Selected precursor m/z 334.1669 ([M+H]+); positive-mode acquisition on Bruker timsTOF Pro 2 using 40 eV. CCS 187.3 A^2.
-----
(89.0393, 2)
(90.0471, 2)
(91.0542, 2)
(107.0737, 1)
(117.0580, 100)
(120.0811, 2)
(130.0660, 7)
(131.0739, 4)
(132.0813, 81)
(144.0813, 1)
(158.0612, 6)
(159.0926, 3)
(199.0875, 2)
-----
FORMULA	C19H19N5O
SMILES	Cc1cccc(-n2cc(C(=O)NCC3(c4ccccn4)CC3)nn2)c1
